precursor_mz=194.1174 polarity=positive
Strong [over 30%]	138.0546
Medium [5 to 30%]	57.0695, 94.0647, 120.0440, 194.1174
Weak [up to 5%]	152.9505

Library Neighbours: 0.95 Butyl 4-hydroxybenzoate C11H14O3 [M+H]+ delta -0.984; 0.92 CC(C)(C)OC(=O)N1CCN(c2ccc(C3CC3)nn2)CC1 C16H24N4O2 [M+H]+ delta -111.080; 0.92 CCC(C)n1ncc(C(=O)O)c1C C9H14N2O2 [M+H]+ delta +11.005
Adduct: [M+H]+
Neutral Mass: 193.1103
Candidate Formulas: C11H15NO2 (-0.8 ppm), C6H16ClN5 (+3.6 ppm)
Formula: C11H15NO2
Smiles: CCCCOC(=O)c1ccc(N)cc1
Name: Butyl 4-aminobenzoate
Instrument: Orbitrap ID-X
Collision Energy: 20% (normalized)
